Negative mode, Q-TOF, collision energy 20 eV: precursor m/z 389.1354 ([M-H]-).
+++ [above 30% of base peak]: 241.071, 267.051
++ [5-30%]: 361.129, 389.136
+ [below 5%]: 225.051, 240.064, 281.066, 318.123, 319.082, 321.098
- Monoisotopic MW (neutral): 390.1416
- Give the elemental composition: C18H17F3N6O
- What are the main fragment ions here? 361.129 C18H16F3N4O-; 267.051 C11H6F3N4O-; 241.071 C10H8F3N4-
- Structure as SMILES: n1c(-c2cc(NC(=O)CCC3(CCC#C)N=N3)cc(C(F)(F)F)c2)n[nH]c1C
